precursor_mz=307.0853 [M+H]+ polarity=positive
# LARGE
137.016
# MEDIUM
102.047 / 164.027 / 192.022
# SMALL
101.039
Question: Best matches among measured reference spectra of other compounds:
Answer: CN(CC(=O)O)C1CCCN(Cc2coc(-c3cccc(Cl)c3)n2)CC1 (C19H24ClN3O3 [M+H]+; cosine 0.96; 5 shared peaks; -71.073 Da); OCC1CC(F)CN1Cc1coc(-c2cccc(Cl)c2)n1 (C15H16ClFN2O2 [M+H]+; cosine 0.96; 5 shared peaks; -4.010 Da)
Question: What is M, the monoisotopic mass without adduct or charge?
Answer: 306.0771
Question: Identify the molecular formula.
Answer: C15H15ClN2O3
Question: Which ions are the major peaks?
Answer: 192.022 C10H7ClNO+, 164.027 C9H7ClN+
Question: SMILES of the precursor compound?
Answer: O=C(O)C1CCCN1Cc1coc(-c2cccc(Cl)c2)n1
Question: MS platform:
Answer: Bruker timsTOF Pro 2
Question: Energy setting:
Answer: 40 eV
Question: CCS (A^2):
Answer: 172.4
